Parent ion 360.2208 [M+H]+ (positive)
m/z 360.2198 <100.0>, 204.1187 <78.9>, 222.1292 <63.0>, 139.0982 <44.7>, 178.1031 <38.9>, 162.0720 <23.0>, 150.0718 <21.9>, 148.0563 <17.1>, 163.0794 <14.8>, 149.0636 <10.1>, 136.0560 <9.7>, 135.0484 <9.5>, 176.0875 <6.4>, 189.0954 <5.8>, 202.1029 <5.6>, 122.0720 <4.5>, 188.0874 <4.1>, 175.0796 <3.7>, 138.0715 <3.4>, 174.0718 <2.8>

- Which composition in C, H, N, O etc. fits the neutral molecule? C19H26FN5O
- Can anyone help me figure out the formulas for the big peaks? 222.1292 C13H17FNO+, 204.1187 C13H15FN+, 139.0982 C6H11N4+
- Best-matching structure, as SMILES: CC(Nc1ccnc(N(C)C)n1)c1cc(F)ccc1N1CCC(O)CC1
- Instrument: Bruker timsTOF Pro 2
- Which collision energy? stepped 20/40/60 eV
- CCS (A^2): 189.4
